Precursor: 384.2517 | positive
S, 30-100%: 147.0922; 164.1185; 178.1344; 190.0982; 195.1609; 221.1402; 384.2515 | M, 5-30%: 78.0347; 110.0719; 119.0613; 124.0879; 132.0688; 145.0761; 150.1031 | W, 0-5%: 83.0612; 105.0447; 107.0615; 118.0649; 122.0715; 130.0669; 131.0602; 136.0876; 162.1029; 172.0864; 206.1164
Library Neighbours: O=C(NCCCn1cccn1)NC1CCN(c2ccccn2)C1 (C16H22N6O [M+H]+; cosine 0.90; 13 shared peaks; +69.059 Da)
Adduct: [M+H]+
Neutral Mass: 383.2434
Formula: C20H29N7O
Precursor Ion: C20H30N7O+
Fragments: 221.1402 C11H17N4O+, 190.0982 C10H12N3O+, 147.0922 C9H11N2+
Rdbe: 10
Groups: urea, pyridine, piperidine, pyrrolidine, pyrazole
Smiles: Cc1cc(N2CCCC(NC(=O)NC3CCN(c4ccccn4)C3)C2)n(C)n1
Instrument: Bruker timsTOF Pro 2
Collision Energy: stepped 20/40/60 eV
Ccs: 184.2
